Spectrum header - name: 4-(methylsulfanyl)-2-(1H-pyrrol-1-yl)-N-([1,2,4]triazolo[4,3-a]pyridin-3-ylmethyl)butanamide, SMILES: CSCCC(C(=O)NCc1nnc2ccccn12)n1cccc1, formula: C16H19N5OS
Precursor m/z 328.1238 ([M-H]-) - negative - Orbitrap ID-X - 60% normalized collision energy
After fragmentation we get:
BIG PEAKS (>30%)	46.9955 [CH3S-] 118.0404 [C6H4N3-]
MID-SIZE PEAKS (5-30%)	66.0343 [C4H4N-] 91.0294 [C5H3N2-] 173.0460 [C8H5N4O-]
SMALL PEAKS (<5%)	41.9979 [CNO-] 172.0384
